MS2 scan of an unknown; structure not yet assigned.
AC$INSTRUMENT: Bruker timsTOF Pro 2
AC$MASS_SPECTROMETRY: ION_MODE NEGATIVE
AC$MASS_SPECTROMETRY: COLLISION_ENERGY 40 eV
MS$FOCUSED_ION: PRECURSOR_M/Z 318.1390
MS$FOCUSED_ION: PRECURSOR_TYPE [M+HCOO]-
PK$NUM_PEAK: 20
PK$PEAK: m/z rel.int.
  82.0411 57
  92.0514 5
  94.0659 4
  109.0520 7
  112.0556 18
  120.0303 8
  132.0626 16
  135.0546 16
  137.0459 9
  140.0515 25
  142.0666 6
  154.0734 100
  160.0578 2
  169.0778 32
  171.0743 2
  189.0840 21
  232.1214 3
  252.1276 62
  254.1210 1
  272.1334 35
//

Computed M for [M+HCOO]-: 318.1390 - 44.9982 = 273.1408
Elemental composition C11H17F2N5O (+2.5 ppm, RDBE 5), picked from 10 formulas within 10 ppm.
Going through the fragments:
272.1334 C11H16F2N5O-, loss of formic acid from the adduct (CH2O2)
169.0778 C8H10FN2O-, loss of C4H8FN3O2
154.0734 C5H8N5O-, loss of C7H10F2O2
140.0515 C7H7FNO-, loss of C5H11FN4O2
82.0411 C3H4N3-, loss of C9H14F2N2O3
Observed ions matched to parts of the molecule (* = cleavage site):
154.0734 *NC(=O)NCc1cnnn1C
82.0411 *c1cnnn1C
Formula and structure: C11H17F2N5O; Cn1nncc1CNC(=O)NC1CCC(F)(F)CC1
